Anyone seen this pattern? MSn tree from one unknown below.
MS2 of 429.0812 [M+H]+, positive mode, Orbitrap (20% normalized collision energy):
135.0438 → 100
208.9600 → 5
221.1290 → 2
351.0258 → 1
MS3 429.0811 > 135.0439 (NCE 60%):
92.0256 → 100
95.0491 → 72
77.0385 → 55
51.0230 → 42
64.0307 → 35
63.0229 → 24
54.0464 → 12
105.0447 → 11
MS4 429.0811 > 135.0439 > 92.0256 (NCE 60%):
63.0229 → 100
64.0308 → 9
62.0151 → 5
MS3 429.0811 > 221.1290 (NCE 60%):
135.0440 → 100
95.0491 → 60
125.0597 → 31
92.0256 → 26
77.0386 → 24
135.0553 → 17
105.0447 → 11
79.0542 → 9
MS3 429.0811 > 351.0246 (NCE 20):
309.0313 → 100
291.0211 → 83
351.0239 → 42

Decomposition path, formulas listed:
C21H22BrN2O3+ -(C13H15BrN2O)-> C8H7O2+ -(C2H3O)-> C6H4O+
C21H22BrN2O3+ -(C9H5BrO)-> C12H17N2O2+
Q: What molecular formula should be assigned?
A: C21H21BrN2O3
Q: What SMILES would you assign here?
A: COc1ccc(C(=O)N2CCN(C(=O)C=Cc3ccc(Br)cc3)CC2)cc1
